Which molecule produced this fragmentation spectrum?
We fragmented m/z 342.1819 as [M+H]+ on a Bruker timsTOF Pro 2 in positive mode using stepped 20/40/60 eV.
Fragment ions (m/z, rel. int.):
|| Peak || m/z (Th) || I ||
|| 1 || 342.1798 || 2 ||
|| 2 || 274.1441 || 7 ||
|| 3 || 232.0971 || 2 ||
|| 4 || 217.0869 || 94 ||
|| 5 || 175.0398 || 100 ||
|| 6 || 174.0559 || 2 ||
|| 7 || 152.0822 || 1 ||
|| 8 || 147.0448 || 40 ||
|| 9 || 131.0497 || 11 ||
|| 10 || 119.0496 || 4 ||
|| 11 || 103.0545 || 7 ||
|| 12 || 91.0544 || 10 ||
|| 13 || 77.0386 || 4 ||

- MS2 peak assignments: 217.0869 C13H13O3+; 175.0398 C10H7O3+; 147.0448 C9H7O2+
- Which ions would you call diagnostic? 147.0448 = coumaroyl acylium, 91.0544 = benzyl/tropylium, 77.0386 = phenyl
- What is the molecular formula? C19H23N3O3
- What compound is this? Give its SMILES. CCCOc1ccc2c(c1)OCC(C(=O)NC(C)Cn1cccn1)=C2
